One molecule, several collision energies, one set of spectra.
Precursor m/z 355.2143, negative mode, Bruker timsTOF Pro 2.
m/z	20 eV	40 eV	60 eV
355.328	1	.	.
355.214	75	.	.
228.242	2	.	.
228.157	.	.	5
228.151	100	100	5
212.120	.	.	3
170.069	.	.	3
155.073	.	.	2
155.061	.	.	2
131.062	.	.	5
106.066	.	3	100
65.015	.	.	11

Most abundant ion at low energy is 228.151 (C14H18N3-); at high energy it is 106.066 (C7H8N-).
{"adduct": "[M-H]-", "formula": "C20H28N4O2", "smiles": "Cc1cccc(-n2nc(C(C)(C)C)cc2NC(=O)NC2CCOCC2)c1"}
